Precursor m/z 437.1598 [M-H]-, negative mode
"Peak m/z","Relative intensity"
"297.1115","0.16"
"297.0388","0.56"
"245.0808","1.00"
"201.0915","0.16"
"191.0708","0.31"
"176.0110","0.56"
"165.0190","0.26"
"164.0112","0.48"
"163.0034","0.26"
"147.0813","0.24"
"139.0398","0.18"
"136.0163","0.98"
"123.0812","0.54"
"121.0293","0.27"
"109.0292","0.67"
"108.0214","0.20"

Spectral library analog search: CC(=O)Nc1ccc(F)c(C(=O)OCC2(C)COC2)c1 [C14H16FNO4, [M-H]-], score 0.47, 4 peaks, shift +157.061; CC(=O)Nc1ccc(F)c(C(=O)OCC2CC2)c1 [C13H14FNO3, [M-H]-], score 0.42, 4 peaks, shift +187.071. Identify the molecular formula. C25H26O7. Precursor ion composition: C25H25O7-. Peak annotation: 297.0388 C16H9O6-, 245.0808 C14H13O4-, 109.0292 C6H5O2-. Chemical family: Phenylpropanoids and polyketides > Flavonoids > Flavones. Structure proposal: C=C(C)C(O)Cc1c(O)cc(O)c2c(=O)c(CC=C(C)C)c(-c3ccc(O)cc3O)oc12. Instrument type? Orbitrap ID-X. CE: NCE 60%.
